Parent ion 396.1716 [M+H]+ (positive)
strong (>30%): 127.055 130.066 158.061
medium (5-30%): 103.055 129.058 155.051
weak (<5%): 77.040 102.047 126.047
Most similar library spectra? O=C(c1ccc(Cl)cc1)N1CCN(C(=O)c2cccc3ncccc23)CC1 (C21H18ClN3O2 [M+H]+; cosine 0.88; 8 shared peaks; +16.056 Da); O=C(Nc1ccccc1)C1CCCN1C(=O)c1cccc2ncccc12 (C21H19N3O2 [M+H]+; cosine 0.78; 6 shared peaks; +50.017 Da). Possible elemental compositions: C25H21N3O2 (+2.4 ppm), C15H19F2N9O2 (+3.4 ppm), C15H30ClF3NO3P (+9.9 ppm); 101 CHNOPSFCl formulas within 10 ppm. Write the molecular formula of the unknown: C25H21N3O2. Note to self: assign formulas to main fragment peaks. 158.061 C10H8NO+, 155.051 C11H7O+, 130.066 C9H8N+, 129.058 C9H7N+, 127.055 C10H7+, 77.040 C6H5+. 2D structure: O=C(c1cccc2ccccc12)N1CCN(C(=O)c2cccc3ncccc23)CC1. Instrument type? Bruker timsTOF Pro 2. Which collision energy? 60 eV. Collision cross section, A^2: 197.4.
